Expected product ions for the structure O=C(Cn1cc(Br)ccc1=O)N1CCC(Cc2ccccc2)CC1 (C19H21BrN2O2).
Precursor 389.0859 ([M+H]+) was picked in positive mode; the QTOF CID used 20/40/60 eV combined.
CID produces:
**above 30% of base peak** 176.1441 [C12H18N+] / 213.9506 [C7H5BrNO2+]
**5-30%** 78.0342 [C5H4N+] / 79.0422 [C5H5N+] / 91.0546 [C7H7+] / 157.9610 [C5H5BrN+] / 185.9557 [C6H5BrNO+]
**below 5%** 117.0705 [C9H9+] / 155.9449 [C5H3BrN+]
CCS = 186.3
